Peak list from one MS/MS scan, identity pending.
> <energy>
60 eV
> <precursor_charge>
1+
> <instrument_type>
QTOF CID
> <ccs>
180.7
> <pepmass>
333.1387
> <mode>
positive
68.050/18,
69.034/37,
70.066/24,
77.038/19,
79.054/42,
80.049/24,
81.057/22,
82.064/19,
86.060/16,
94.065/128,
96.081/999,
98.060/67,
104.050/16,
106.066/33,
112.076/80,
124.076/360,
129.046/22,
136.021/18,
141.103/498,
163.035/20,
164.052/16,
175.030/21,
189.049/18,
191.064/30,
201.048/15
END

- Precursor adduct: [M+H]+
- Formula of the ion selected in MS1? C16H21N4O2S+
- MS2 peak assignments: 141.103 C7H13N2O+; 124.076 C7H10NO+; 112.076 C6H10NO+; 96.081 C6H10N+; 94.065 C6H8N+
- Annotation, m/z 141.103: C7H13N2O+
- Which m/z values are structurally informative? 70.066 = pyrrolinium (proline/pyrrolidine immonium)
- Elemental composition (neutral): C16H20N4O2S
- Name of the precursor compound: 1-[1-({3-cyano-4H,5H,6H-cyclopenta[b]thiophen-2-yl}carbamoyl)ethyl]pyrrolidine-3-carboxamide
- Write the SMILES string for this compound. CC(C(=O)Nc1sc2c(c1C#N)CCC2)N1CCC(C(N)=O)C1
